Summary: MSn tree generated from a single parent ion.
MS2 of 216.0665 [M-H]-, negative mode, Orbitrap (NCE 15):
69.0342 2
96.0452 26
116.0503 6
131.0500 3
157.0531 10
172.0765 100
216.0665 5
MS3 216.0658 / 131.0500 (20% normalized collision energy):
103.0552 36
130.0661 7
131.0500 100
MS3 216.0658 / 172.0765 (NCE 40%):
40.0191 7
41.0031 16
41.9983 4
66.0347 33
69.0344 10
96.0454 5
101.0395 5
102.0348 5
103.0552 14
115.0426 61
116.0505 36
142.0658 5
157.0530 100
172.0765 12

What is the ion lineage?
C12H10NO3-, minus CO2 gives C11H10NO-
Molecular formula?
C12H11NO3
Write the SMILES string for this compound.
CCc1onc(-c2ccccc2)c1C(=O)O
